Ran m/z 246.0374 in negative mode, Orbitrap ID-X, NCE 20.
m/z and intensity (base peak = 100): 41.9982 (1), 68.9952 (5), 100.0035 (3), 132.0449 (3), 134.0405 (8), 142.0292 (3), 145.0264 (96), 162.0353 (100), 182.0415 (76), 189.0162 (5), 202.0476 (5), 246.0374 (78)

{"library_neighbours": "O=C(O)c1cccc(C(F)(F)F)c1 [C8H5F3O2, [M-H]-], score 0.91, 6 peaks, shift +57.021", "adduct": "[M-H]-", "neutral_mass": "247.0456", "formula": "C10H8F3NO3", "fragments": "202.0476 C9H7F3NO-, 182.0415 C9H6F2NO-, 162.0353 C9H5FNO-, 145.0264 C7H4F3-, 68.9952 CF3-", "groups": "carboxylic acid, amide, benzene ring, trifluoromethyl", "smiles": "O=C(O)CNC(=O)c1ccccc1C(F)(F)F"}
